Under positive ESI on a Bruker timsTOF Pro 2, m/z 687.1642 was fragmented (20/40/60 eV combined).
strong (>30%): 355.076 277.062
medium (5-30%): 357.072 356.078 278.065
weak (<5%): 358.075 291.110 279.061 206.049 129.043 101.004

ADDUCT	[2M+Na]+
NEUTRAL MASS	332.0864
FORMULA	C13H20N2O4S2
SMILES	CS(C)(=O)=Nc1ccccc1NS(=O)(=O)CC1CCCO1
